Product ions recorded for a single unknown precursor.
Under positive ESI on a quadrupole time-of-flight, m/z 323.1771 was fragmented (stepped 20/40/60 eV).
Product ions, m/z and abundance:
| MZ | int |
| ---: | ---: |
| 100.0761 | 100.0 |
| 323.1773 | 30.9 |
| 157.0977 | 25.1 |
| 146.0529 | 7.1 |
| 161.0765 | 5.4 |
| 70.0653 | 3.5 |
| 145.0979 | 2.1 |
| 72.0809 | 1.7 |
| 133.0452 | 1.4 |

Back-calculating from [M+H]+, 323.1771 - 1.0073 yields a neutral mass of 322.1698 Da.
27 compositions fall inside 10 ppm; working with C17H23FN2O3 (+1.7 ppm; RDBE 7).
Explaining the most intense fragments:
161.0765 C11H10F+, loss of C6H14N2O3
157.0977 C7H13N2O2+, loss of C10H11FO
146.0529 C10H7F+, loss of C7H17N2O3
100.0761 C5H10NO+, loss of C12H14FNO2; methylene-morpholinium
70.0653 C4H8N+, loss of C13H16FNO3
Verdict: O=C(CN1CCOCC1)NCC1CCOC1c1ccc(F)cc1 (formula C17H23FN2O3).
Alternative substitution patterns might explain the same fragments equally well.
